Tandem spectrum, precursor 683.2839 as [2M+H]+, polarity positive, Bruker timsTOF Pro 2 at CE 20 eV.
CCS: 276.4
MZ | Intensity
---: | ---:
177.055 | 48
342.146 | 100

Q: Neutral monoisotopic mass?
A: 341.1376
Q: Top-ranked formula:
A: C18H19N3O4
Q: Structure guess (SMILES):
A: O=C(NC(C(=O)O)c1ccc2c(c1)CCO2)c1n[nH]c2c1CCCC2
